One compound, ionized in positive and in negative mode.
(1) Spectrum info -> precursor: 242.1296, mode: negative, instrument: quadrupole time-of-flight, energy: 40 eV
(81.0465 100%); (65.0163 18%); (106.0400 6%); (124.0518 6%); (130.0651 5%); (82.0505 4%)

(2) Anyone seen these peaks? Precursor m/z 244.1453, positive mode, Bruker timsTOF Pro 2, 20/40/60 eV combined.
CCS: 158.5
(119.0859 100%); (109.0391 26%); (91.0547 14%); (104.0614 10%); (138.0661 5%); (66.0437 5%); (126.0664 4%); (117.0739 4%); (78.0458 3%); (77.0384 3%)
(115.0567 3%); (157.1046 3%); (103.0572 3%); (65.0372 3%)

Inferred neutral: 243.1369 from 242.1296 as [M-H]-; 243.1380 from 244.1453 as [M+H]+
What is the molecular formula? C14H17N3O
Main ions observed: from the [M-H]- precursor, 130.0651 C9H8N-, 124.0518 C5H6N3O-, 106.0400 C5H4N3-, 81.0465 C4H5N2-, 65.0163 C3HN2-
What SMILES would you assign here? Cc1ccc(CNC(=O)c2cc(C)n[nH]2)c(C)c1
